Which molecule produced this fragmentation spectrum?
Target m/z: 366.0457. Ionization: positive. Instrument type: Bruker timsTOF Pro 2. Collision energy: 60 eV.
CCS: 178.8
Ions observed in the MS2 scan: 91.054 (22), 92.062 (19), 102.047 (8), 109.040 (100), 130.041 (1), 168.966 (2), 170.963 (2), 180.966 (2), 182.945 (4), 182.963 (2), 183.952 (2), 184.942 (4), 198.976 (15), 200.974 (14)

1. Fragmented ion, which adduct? [M+H]+
2. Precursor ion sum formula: C15H17BrN3O3+
3. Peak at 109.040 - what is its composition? C5H5N2O+
4. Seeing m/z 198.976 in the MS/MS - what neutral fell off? C7H9N3O2
5. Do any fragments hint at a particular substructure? 91.054 = benzyl/tropylium
6. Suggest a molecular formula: C15H16BrN3O3
7. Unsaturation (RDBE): 9
8. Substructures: ester, amide, methoxy, benzene ring, pyrazole, aryl bromide
9. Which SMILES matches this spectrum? O=C(CC(NC(=O)c1cc(C)n[nH]1)c1cccc(Br)c1)OC
